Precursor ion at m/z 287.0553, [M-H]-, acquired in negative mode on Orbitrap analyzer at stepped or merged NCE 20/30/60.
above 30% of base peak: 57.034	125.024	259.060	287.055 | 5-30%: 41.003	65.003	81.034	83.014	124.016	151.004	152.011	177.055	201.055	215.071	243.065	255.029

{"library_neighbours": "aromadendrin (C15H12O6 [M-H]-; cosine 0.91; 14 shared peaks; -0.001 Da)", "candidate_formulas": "C11H16F4S2 (-1.3 ppm), C10H19Cl2FN2S (-1.5 ppm), C15H12O6 (-2.8 ppm), C6H14F2N6OS2 (-4.4 ppm); 25 CHNOPSFCl formulas within 5 ppm", "formula": "C15H12O6", "fragments": "259.060 C14H11O5-; 243.065 C14H11O4-; 215.071 C13H11O3-; 152.011 C7H4O4-; 125.024 C6H5O3-", "neutral_losses": "CO (carbon monoxide) to 259.060", "class": "Phenylpropanoids and polyketides > Aurone flavonoids > Auronols", "name": "Maesopsin", "smiles": "O=C1c2c(O)cc(O)cc2OC1(O)Cc1ccc(O)cc1"}
